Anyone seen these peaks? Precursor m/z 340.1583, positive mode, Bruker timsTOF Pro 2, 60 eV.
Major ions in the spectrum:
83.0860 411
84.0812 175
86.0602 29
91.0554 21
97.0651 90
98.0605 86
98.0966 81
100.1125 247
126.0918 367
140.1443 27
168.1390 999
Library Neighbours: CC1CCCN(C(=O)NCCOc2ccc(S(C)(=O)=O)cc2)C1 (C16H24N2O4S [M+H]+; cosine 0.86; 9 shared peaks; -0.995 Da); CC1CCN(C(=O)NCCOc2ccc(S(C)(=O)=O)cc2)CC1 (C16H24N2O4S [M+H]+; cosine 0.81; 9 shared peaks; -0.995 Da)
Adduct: [M+H]+
Formula: C17H25NO4S
Fragments: 168.1390 C10H18NO+; 126.0918 C7H12NO+; 100.1125 C6H14N+; 98.0966 C6H12N+; 98.0605 C5H8NO+; 97.0651 C6H9O+; 84.0812 C5H10N+; 83.0860 C6H11+
Diagnostic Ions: 84.0812 = tetrahydropyridinium (piperidine type)
Rdbe: 6
Smiles: CC1CCN(C(=O)CCCOc2ccc(S(C)(=O)=O)cc2)CC1
Name: 4-(4-methanesulfonylphenoxy)-1-(4-methylpiperidin-1-yl)butan-1-one
